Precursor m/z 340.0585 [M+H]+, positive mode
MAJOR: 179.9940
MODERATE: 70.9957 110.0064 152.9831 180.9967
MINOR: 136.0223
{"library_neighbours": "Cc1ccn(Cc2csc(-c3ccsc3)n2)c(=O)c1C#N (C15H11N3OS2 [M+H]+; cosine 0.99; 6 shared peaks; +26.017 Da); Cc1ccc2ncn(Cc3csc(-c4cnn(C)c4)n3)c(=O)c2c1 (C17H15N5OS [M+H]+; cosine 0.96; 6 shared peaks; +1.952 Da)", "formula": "C17H13N3OS2", "fragments": "179.9940 C8H6NS2+", "groups": "benzene ring, thiophene, thiazole, pyrimidine", "smiles": "Cc1ccc2ncn(Cc3csc(-c4ccsc4)n3)c(=O)c2c1", "instrument": "Bruker timsTOF Pro 2", "collision_energy": "40 eV"}
